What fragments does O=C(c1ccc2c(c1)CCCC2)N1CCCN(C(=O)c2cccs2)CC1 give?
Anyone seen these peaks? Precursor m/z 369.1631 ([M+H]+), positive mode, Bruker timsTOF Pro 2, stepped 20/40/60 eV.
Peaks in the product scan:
>30% | 159.0810 [C11H11O+]
5-30% | 369.1636 [C21H25N2O2S+] 131.0860 [C10H11+] 116.0626 [C9H8+] 91.0549 [C7H7+]
<5% | 129.0703 [C10H9+] 115.0548 [C9H7+]
